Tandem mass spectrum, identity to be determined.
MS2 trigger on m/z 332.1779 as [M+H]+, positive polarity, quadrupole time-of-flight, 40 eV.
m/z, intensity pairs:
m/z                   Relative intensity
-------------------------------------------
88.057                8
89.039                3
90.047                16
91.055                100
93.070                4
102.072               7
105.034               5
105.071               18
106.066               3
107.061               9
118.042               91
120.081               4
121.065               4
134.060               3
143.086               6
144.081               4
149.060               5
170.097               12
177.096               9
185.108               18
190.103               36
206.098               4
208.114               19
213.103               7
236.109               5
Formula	C18H22FN3O2
Smiles	Cc1cc(C)n(Cc2ccc(C(=O)N3CC(F)CC3CO)cc2)n1
